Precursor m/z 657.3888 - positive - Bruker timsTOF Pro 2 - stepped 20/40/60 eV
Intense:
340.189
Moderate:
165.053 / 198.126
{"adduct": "[2M+Na]+", "formula": "C19H27NO3", "groups": "carboxylic acid, amide, benzene ring, pyrrolidine", "name": "5-(4,4-dimethyl-2-phenylpyrrolidin-1-yl)-3,3-dimethyl-5-oxopentanoic acid", "smiles": "CC(C)(CC(=O)O)CC(=O)N1CC(C)(C)CC1c1ccccc1"}
